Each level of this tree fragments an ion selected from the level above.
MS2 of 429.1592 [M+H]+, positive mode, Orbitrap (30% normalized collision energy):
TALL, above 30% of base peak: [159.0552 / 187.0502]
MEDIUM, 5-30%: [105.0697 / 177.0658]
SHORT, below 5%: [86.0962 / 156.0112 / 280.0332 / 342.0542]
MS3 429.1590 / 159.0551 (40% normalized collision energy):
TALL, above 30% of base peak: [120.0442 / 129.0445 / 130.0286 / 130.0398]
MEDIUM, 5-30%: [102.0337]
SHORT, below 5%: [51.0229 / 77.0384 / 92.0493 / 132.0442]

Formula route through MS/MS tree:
C21H25N4O4S+, minus C12H18N2O3S gives C9H7N2O+
1. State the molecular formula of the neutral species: C21H24N4O4S
2. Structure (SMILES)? CCCCN(C)S(=O)(=O)c1ccc(NC(=O)Cn2cnc3ccccc3c2=O)cc1
